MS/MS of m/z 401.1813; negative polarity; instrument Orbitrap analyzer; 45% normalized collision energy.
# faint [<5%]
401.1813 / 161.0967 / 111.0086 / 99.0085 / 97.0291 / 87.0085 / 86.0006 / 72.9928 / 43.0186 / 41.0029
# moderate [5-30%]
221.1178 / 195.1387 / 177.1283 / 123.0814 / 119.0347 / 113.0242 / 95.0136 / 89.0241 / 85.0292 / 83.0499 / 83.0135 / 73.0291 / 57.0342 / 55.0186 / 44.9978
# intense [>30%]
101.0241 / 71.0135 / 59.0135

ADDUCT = [M-H]-
FORMULA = C19H30O9
FRAGMENTS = 101.0241 C4H5O3-; 71.0135 C3H3O2-; 59.0135 C2H3O2-
NP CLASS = Terpenoids > Apocarotenoids > Megastigmanes
SMILES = C(CC1C(C(=O)O)=CC(=O)CC1(C)C)C(C)OC1OC(CO)C(O)C(O)C1O
REPORTED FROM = Ornithogalum umbellatum
